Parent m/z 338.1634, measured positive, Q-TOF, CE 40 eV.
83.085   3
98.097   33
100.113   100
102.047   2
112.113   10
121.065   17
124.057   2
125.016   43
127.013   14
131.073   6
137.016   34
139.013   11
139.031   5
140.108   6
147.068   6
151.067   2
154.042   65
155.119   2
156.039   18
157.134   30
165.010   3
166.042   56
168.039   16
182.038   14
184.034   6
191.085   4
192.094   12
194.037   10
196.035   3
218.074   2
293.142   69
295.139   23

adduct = [M+H]+
formula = C17H24ClN3O2
smiles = CC1CCCN(C(=O)CNC(C)(C(N)=O)c2cccc(Cl)c2)C1
